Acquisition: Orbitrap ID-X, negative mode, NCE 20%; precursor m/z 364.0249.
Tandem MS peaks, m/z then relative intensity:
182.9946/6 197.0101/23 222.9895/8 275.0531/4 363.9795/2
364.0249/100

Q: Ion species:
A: [M-H]-
Q: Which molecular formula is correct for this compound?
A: C14H12Cl2F3N3O
Q: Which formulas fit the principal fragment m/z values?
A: 222.9895 C7H3ClF3N2O-; 197.0101 C6H5ClF3N2-; 182.9946 C5H3ClF3N2-
Q: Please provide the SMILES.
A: C(C(=O)Nc1cccc(C)c1Cl)n1nc(C(F)(F)F)c(Cl)c1C
